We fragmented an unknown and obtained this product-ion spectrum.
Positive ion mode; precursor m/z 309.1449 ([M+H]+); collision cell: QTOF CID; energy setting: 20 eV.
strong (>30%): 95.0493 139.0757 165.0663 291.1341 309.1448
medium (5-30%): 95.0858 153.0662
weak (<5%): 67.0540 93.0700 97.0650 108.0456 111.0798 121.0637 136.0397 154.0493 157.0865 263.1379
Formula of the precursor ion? C15H21N2O5+
Assign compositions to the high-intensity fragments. 291.1341 C15H19N2O4+; 165.0663 C8H9N2O2+; 153.0662 C7H9N2O2+; 139.0757 C8H11O2+; 97.0650 C6H9O+; 95.0858 C7H11+; 95.0493 C6H7O+; 93.0700 C7H9+
Q: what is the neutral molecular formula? C15H20N2O5
Translate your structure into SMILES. COc1ccnc(C(=O)NCC(C(=O)O)C2CCOCC2)c1
